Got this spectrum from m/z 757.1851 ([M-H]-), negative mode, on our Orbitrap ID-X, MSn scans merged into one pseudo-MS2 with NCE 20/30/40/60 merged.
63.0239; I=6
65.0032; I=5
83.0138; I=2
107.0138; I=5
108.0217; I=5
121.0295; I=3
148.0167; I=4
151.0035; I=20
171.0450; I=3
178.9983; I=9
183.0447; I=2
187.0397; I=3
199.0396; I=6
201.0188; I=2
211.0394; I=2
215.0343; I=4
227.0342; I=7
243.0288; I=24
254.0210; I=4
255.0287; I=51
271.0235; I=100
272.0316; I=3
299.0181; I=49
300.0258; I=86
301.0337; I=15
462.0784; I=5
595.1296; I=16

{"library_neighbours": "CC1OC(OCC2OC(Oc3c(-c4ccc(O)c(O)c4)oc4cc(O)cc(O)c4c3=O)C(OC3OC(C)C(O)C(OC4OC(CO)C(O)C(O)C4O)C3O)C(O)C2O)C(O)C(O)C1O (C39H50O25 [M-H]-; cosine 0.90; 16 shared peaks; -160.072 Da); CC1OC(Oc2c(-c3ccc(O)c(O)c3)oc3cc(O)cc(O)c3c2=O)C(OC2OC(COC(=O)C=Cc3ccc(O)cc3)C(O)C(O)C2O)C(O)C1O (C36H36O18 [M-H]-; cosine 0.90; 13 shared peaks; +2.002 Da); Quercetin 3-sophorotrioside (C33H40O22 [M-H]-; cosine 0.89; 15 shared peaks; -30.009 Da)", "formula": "C32H38O21", "precursor_ion": "C32H37O21-", "fragments": "595.1296 C26H27O16-, 301.0337 C15H9O7-, 300.0258 C15H8O7-, 299.0181 C15H7O7-, 271.0235 C14H7O6-, 255.0287 C14H7O5-, 151.0035 C7H3O4-, 63.0239 C5H3-", "neutral_losses": "C6H10O5 (an anhydrohexose) to 595.1296", "diagnostic_ions": "151.0035 = flavonoid A-ring RDA ion (1,3A-)", "class": "Flavonoid glycosides", "smiles": "O=c1c(OC2OC(CO)C(O)C(OC3OC(CO)C(O)C(O)C3OC3OCC(O)C(O)C3O)C2O)c(-c2ccc(O)c(O)c2)oc2cc(O)cc(O)c12"}
